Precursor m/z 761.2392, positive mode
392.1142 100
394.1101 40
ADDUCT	[2M+Na]+
FORMULA	C20H20ClN3O2
RDBE	12
INSTRUMENT	Bruker timsTOF Pro 2
COLLISION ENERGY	40 eV
CCS	267.9
